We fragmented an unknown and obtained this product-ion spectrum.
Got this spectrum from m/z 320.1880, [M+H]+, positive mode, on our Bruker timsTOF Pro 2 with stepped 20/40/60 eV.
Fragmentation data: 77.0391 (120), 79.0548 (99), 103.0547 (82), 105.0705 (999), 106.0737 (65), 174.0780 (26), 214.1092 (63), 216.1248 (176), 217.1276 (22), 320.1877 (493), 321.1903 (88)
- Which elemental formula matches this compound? C19H21N5
- Any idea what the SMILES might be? Cc1ccccc1Cn1c(-c2ccccn2)nnc1N1CCCC1
